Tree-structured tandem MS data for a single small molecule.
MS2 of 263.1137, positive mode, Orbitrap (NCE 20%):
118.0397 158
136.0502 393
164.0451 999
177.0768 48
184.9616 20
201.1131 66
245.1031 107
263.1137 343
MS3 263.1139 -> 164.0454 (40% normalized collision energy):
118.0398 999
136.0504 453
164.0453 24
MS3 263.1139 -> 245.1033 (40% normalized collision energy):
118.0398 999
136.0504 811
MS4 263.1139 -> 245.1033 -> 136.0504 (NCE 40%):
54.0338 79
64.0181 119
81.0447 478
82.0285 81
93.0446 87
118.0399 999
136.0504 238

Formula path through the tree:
C12H15N4O3+ -(H2O)-> C12H13N4O2+
What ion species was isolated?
[M+H]+
What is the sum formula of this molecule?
C12H14N4O3
2D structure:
CN(CCCC(=O)O)C(=O)c1ncnc2[nH]ccc12
